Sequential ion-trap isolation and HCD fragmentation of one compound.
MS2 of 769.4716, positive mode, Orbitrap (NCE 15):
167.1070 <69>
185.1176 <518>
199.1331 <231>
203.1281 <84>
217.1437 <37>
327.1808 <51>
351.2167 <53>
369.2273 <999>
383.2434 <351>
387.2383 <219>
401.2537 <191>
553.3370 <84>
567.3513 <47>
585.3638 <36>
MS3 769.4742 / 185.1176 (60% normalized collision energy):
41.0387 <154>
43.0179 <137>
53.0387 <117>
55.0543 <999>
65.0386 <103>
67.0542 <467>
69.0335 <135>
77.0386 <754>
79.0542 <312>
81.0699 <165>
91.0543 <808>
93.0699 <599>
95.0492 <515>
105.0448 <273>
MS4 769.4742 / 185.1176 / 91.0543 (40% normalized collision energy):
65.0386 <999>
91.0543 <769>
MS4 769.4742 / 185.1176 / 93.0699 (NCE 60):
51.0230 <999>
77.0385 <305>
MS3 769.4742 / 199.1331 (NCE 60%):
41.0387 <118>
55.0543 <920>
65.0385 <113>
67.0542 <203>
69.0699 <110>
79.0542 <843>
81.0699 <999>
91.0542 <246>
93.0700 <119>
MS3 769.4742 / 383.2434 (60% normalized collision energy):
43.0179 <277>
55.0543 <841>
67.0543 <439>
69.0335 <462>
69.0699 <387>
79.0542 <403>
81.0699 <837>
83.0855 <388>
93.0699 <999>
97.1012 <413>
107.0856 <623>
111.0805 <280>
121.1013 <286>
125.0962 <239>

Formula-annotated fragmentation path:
C41H69O13+, minus C31H52O10 gives C10H17O3+, minus C3H10O3 gives C7H7+
C41H69O13+, minus C31H52O10 gives C10H17O3+, minus C3H8O3 gives C7H9+
C41H69O13+, minus C30H50O10 gives C11H19O3+
C41H69O13+, minus C20H34O7 gives C21H35O6+
ADDUCT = [M+H]+
FORMULA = C41H68O13
SMILES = CCC(O)CC1CCC(C(C)C(=O)OC(C)CC2CCC(C(C)C(=O)OC(C)CC3CCC(C(C)C(=O)OC(C)CC4CCC(C(C)C(=O)O)O4)O3)O2)O1
